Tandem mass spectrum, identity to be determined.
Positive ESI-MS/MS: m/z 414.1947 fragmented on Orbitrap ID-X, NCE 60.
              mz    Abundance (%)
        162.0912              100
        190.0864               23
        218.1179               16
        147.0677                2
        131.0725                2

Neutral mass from [M+H]+: 414.1947 - 1.0073 = 413.1874 Da.
Candidate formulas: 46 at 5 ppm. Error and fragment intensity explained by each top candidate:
C18H25F2N5O4 -0.1 ppm, 100%
C20H31NO6S +0.5 ppm, 100%
C16H28ClN9S -0.6 ppm, 100%
C23H28ClN3O2 +1.0 ppm, 100%
C22H28N3O3P +1.4 ppm, 100%
Coverage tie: C23H28ClN3O2 and C18H25F2N5O4. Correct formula C23H28ClN3O2, mass error +1.0 ppm, RDBE 11.
Annotated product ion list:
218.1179 C13H16NO2+, loss of C10H13ClN2
190.0864 C11H12NO2+, loss of C12H17ClN2
162.0912 C10H12NO+, loss of C13H17ClN2O
Possible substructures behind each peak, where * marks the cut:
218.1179 *CCCN1C(=O)CCc2c(OC)cccc21
190.0864 *CN1C(=O)CCc2c(OC)cccc21
Formula C23H28ClN3O2 - structure COc1cccc2c1CCC(=O)N2CCCN1CCN(c2cccc(Cl)c2)CC1.
